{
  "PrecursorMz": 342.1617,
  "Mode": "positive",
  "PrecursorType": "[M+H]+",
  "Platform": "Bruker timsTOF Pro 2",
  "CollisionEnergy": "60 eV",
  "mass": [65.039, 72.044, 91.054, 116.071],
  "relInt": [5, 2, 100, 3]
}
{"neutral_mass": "341.1540", "formula": "C19H20FN3O2", "smiles": "c1cc(F)c(C#N)c(NCCNC(=O)C(C)OCc2ccccc2)c1"}
